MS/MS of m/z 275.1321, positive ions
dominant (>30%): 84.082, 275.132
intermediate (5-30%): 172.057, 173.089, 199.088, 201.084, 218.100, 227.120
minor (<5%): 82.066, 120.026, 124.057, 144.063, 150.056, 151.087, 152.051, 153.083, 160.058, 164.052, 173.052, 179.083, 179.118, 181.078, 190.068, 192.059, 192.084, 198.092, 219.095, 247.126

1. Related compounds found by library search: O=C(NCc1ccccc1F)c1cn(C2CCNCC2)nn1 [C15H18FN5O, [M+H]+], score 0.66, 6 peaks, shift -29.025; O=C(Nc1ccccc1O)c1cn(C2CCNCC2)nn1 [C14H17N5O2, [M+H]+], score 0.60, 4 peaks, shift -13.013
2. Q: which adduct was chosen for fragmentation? [M+H]+
3. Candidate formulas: C12H20FN2O2P (+0.7 ppm), C8H17F3N4O3 (-1.6 ppm), C11H16F2N4O2 (+2.5 ppm), C11H19FN4OS (-5.6 ppm); 17 CHNOPSFCl formulas within 10 ppm
4. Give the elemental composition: C11H16F2N4O2
5. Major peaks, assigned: 84.082 C5H10N+; 82.066 C5H8N+
6. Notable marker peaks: 84.082 = tetrahydropyridinium (piperidine type)
7. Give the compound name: ethyl 5-(difluoromethyl)-1-(piperidin-4-yl)-1H-1,2,3-triazole-4-carboxylate
8. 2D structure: C(F)(F)c1c(C(=O)OCC)nnn1C1CCNCC1
9. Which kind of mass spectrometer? Bruker timsTOF Pro 2
10. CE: 20 eV
11. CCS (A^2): 164.1
